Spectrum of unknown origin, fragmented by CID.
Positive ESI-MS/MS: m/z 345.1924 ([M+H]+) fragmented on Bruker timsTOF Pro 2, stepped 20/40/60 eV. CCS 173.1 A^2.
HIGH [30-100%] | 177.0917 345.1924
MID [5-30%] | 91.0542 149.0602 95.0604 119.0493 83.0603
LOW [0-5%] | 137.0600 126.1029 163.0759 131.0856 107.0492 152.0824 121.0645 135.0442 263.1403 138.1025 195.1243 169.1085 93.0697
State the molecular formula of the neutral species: C18H24N4O3. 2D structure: c1nn(C)cc1CN(C)C(=O)NC(C)c1ccc2c(c1)OCCCO2.
